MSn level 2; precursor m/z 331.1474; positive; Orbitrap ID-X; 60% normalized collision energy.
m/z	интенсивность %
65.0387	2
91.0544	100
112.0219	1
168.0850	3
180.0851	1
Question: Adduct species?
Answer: [M+H]+
Question: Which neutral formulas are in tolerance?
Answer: C18H22N2O2S (-0.2 ppm), C13H25F2O5P (-1.9 ppm), C26H18 (-2.2 ppm), C13H23ClN6S (+2.4 ppm); 28 CHNOPSFCl formulas within 5 ppm
Question: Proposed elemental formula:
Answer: C18H22N2O2S
Question: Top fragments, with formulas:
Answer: 168.0850 C9H14NS+, 91.0544 C7H7+
Question: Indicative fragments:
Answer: 91.0544 = benzyl/tropylium
Question: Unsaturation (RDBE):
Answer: 9
Question: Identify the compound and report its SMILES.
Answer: O=C(NCc1nc(C2CCCCC2)cs1)OCc1ccccc1
